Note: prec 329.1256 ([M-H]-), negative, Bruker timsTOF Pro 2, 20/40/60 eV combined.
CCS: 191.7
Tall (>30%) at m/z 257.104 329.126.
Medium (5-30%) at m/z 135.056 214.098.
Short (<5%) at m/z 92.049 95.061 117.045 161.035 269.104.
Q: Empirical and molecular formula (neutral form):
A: C16H18N4O4
Q: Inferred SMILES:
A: c1(C(=O)Nc2ccc(C(=O)NCCC(=O)O)cc2)cnn(C)c1C
